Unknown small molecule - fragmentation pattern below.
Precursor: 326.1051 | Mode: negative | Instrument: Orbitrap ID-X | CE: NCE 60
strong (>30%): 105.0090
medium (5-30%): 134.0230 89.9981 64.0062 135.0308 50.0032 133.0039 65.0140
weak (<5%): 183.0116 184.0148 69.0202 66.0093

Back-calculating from [M-H]-, 326.1051 + 1.0073 yields a neutral mass of 327.1124 Da.
Formula: C16H14FN5O2, -2.4 ppm, RDBE 12 (one of 24 candidates at 5 ppm).
Subformula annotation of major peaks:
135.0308 C5H3N4O-, loss of C11H10FNO
134.0230 C5H2N4O-, loss of C11H11FNO
Solution: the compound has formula C16H14FN5O2 and SMILES c1nc2n[nH]c(C(=O)N(Cc3ccccc3F)C3CC3)c2c(=O)[nH]1.
